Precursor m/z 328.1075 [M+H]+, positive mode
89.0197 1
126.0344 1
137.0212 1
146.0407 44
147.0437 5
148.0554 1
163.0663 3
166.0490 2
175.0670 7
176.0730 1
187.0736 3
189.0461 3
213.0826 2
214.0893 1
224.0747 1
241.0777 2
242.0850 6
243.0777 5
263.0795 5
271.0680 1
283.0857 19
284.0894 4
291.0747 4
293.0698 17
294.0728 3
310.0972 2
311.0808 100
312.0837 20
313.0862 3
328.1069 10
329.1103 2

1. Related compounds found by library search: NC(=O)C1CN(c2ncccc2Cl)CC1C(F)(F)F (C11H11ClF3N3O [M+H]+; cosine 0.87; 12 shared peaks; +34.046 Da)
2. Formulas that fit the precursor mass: C15H13F4N3O (+2.3 ppm), C9H18FN5O5S (-3.2 ppm), C13H13N9S (-3.8 ppm), C10H19F5NO3P (-6.3 ppm), C9H18ClF4N3O3 (+9.0 ppm); 58 CHNOPSFCl formulas within 10 ppm
3. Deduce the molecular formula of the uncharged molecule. C15H13F4N3O
4. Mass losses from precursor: H3N (ammonia) to 311.0808; CH3NO (formamide (or NH3 + CO)) to 283.0857
5. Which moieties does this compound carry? amide, benzene ring, pyridine, pyrrolidine, trifluoromethyl, aryl fluoride
6. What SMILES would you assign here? NC(=O)C1CN(c2ccc3ccc(F)cc3n2)CC1C(F)(F)F
7. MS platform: Bruker timsTOF Pro 2
8. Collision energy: 40 eV
9. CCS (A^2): 166.7
